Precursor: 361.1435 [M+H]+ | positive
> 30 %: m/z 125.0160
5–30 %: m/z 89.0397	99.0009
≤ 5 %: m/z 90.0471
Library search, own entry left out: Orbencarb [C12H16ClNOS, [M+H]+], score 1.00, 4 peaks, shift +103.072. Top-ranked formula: C18H21ClN4O2. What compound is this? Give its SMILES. Cn1nc(C(=O)NC2CCN(Cc3ccc(Cl)cc3)CC2)ccc1=O. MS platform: Bruker timsTOF Pro 2. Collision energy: 60 eV. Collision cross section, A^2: 191.5.
